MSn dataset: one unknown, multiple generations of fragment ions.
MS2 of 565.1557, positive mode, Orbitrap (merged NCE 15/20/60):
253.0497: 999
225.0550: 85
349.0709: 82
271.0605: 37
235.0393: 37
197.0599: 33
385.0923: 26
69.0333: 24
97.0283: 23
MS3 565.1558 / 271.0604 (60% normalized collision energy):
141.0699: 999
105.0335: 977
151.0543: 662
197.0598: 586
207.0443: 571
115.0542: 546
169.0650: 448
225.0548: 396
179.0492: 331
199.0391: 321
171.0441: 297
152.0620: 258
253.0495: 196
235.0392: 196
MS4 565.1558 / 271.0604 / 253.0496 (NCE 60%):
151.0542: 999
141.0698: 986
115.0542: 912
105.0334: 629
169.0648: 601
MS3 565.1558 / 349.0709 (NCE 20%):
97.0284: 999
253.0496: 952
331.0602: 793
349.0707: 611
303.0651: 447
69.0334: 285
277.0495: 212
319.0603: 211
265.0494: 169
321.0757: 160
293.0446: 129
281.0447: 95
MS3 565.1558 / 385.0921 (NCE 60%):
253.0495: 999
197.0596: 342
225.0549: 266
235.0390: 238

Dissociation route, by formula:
C26H29O14+, minus C11H18O9 gives C15H11O5+, minus H2O gives C15H9O4+
C26H29O14+, minus C6H16O8 gives C20H13O6+
C26H29O14+, minus C6H12O6 gives C20H17O8+
ADDUCT	[M+H]+
FORMULA	C26H28O14
CLASS	Benzenoids > Anthracenes > Anthraquinones
NP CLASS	Polyketides > Polycyclic aromatic polyketides
SMILES	O=C1c2ccccc2C(=O)c2c1cc(OC1OC(COC3OCC(O)C(O)C3O)C(O)C(O)C1O)c(CO)c2O
NAME	Lucidin-3-O-primveroside
